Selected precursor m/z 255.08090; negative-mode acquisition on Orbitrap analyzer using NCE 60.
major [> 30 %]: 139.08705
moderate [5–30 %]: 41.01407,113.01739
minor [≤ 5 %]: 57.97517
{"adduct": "[M-H]-", "formula": "C11H16N2O3S", "smiles": "CC(C)(C)CC(=O)Nc1nc(CC(=O)O)cs1"}
